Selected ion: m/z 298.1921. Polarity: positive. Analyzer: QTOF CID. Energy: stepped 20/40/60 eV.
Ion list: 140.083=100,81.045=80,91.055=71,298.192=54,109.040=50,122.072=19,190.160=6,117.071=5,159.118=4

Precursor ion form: [M+H]+
Monoisotopic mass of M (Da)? 297.1841
So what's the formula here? C18H23N3O
Please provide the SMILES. CN(C(=O)Cc1ccn[nH]1)C1CCCC1Cc1ccccc1
Molecule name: N-(2-benzylcyclopentyl)-N-methyl-2-(1H-pyrazol-5-yl)acetamide
